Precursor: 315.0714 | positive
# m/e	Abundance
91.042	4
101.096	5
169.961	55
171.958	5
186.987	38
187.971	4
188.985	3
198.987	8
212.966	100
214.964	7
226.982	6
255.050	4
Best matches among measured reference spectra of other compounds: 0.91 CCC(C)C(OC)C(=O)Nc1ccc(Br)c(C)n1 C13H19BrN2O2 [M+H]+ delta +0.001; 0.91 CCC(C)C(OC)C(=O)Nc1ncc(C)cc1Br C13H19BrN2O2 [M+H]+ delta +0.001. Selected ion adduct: [M+H]+. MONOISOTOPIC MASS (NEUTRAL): 314.0630. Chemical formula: C13H19BrN2O2. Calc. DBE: 5. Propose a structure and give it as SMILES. CCC(C)C(OC)C(=O)Nc1cc(C)c(Br)cn1. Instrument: Bruker timsTOF Pro 2. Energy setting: 40 eV. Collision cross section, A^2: 167.3.
